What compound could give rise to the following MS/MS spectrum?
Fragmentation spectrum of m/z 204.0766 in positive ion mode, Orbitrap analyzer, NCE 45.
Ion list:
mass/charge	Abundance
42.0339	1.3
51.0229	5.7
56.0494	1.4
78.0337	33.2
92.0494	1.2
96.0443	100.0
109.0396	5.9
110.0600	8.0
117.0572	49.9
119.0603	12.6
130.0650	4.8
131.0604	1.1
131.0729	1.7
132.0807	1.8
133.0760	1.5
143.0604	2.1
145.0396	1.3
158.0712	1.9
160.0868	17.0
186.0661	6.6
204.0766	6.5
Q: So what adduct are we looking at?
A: [M+H]+
Q: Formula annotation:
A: C10H9N3O2
Q: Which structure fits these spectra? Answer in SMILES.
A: Cc1c(C(=O)O)cnn1-c1ccccn1
